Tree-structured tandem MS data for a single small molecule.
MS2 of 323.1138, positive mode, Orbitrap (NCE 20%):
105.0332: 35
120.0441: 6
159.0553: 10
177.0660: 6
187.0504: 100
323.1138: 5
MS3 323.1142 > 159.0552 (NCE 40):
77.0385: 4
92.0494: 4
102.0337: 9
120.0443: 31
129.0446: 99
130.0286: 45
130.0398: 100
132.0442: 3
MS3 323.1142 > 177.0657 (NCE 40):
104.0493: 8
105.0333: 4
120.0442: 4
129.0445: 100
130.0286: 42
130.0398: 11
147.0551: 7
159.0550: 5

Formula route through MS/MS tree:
C17H15N4O3+ -(C8H8N2O2)-> C9H7N2O+
C17H15N4O3+ -(C8H6N2O)-> C9H9N2O2+
{"adduct": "[M+H]+", "formula": "C17H14N4O3", "smiles": "O=C(Cn1cnc2ccccc2c1=O)NNC(=O)c1ccccc1"}
